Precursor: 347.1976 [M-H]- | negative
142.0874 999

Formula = C19H28N2O4
Fragments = 142.0874 C7H12NO2-
Rdbe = 7
Smiles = CC1CC(C(=O)O)CN(C(=O)NCCc2ccc(OC(C)C)cc2)C1
Instrument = Bruker timsTOF Pro 2
Collision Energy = 40 eV
Ccs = 183.8
